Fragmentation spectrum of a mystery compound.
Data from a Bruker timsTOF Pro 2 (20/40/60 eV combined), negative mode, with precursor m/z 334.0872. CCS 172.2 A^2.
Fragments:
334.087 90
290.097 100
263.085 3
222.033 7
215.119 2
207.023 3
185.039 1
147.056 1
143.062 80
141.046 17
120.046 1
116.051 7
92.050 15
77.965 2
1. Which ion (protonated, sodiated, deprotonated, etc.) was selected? [M-H]-
2. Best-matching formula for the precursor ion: C15H16N3O4S-
3. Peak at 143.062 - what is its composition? C9H7N2-
4. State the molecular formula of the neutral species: C15H17N3O4S
5. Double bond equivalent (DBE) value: 9
6. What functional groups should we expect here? carboxylic acid; sulfonamide; benzene ring; pyrrolidine; pyrazole
7. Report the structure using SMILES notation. CC1(C(=O)O)CCN(S(=O)(=O)c2cnn(-c3ccccc3)c2)C1
8. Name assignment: 3-methyl-1-[(1-phenyl-1H-pyrazol-4-yl)sulfonyl]pyrrolidine-3-carboxylic acid
